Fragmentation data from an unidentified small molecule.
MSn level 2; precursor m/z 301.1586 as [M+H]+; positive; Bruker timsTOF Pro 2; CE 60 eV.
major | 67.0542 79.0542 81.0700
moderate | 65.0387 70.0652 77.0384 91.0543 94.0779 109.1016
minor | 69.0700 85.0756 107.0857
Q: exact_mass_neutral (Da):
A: 300.1508
Q: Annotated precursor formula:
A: C14H25N2O3S+
Q: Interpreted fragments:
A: 81.0700 C6H9+; 79.0542 C6H7+; 67.0542 C5H7+
Q: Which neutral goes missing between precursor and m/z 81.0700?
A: C8H16N2O3S
Q: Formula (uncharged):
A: C14H24N2O3S
Q: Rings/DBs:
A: 4
Q: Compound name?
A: N-[1-({bicyclo[2.2.1]heptan-1-yl}methanesulfonyl)pyrrolidin-3-yl]acetamide
Q: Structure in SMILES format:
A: CC(=O)NC1CCN(S(=O)(=O)CC23CCC(CC2)C3)C1
